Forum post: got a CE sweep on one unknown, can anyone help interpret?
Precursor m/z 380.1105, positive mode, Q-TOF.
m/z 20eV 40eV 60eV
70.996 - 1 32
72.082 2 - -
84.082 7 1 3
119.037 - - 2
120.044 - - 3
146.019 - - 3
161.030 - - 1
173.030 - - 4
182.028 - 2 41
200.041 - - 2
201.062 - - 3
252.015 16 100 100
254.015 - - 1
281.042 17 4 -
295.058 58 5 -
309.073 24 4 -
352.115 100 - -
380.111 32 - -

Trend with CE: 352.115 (C16H22N3O2S2+) dominant early, 252.015 (C11H10NO2S2+) dominant late.
{"adduct": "[M+H]+", "fragments": "352.115 C16H22N3O2S2+, 309.073 C14H17N2O2S2+, 295.058 C13H15N2O2S2+, 281.042 C12H13N2O2S2+, 252.015 C11H10NO2S2+", "formula": "C17H21N3O3S2", "smiles": "CC1C(=O)NCCCN1Cc1csc(-c2ccc(S(C)(=O)=O)cc2)n1", "name": "4-{[2-(4-methanesulfonylphenyl)-1,3-thiazol-4-yl]methyl}-3-methyl-1,4-diazepan-2-one"}
